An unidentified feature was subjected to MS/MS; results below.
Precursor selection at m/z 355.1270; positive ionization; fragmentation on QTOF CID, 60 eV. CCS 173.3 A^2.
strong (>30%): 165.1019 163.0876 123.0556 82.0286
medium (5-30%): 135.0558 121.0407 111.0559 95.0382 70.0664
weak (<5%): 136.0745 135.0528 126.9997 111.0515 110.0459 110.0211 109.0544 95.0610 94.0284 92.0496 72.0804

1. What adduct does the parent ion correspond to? [M+Na]+
2. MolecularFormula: C17H20N2O5
3. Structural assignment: c1(C)noc(C)c1CC(=O)NCc1ccc(OC)c(C(=O)OC)c1
4. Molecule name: methyl 5-{[2-(3,5-dimethyl-1,2-oxazol-4-yl)acetamido]methyl}-2-methoxybenzoate
